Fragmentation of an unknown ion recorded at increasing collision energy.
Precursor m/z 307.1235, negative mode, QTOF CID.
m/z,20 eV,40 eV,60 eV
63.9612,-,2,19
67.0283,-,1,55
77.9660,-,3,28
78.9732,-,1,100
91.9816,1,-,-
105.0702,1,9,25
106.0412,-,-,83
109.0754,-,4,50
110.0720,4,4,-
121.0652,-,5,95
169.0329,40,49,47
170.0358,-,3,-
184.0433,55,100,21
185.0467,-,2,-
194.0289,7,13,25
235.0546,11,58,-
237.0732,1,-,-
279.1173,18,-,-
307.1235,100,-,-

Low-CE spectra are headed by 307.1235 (C14H19N4O2S-); high-CE spectra are headed by 78.9732 (HNO2S-).
adduct: [M-H]-
fragments: 184.0433 C8H10NO2S-, 169.0329 C8H9O2S-, 109.0754 C6H9N2-, 106.0412 C5H4N3-, 105.0702 C8H9-, 78.9732 HNO2S-, 77.9660 NO2S-, 67.0283 C3H3N2-
formula: C14H20N4O2S
smiles: CCc1ccccc1S(=O)(=O)NCc1cn(C(C)C)nn1
